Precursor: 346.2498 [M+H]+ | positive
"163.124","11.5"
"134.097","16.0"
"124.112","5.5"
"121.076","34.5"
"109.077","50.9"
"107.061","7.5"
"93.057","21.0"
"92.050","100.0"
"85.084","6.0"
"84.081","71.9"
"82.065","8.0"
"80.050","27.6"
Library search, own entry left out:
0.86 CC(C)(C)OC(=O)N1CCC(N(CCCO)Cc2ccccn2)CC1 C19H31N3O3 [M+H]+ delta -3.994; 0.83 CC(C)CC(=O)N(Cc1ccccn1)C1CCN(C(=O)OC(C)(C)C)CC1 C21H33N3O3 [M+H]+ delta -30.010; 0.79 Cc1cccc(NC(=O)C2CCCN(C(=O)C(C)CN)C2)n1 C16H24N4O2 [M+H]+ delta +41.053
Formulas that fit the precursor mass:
C13H31N9S (+0.6 ppm), C20H31N3O2 (+2.6 ppm), C15H29F2N7 (-7.9 ppm), C17H32F5N (-8.6 ppm), C18H30F3N3 (+9.7 ppm); 14 CHNOPSFCl formulas within 10 ppm
Predicted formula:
C20H31N3O2
Product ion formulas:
109.077 C6H9N2+; 92.050 C6H6N+; 84.081 C5H10N+
What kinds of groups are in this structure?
tertiary amine; carbamate; pyridine; piperidine
Which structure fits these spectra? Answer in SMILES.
CC(C)(C)OC(=O)N1CCC(N(Cc2ccccn2)CC2CC2)CC1
Instrument:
Bruker timsTOF Pro 2
Collision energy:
60 eV
CCS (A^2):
192.5
